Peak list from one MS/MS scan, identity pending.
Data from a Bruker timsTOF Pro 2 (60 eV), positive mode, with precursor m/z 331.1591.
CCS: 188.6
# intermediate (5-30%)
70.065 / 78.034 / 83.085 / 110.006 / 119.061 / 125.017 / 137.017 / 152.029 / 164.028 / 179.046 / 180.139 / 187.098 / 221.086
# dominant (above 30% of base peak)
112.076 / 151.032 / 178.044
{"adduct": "[M+H]+", "neutral_mass": "330.1514", "formula": "C17H22N4OS", "groups": "amide; aniline nitrogen; pyridine; piperazine; thiazole", "smiles": "O=C(CC1CCCC1)N1CCN(c2nc3cccnc3s2)CC1"}
